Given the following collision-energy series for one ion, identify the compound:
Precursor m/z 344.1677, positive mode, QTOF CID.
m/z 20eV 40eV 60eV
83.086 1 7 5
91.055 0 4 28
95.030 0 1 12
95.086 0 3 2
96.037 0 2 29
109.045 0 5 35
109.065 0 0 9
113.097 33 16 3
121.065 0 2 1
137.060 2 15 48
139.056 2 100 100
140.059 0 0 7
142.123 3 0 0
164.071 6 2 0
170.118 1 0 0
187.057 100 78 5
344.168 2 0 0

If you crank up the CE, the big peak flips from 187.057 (C9H9F2O2+) to 139.056 (C8H8FO+).
{"adduct": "[M+H]+", "fragments": "187.057 C9H9F2O2+, 139.056 C8H8FO+, 113.097 C7H13O+, 109.045 C7H6F+, 91.055 C7H7+", "formula": "C17H23F2NO4", "smiles": "COc1ccc(CNC(=O)C2OCCC2C(C)C)c(OC(F)F)c1"}
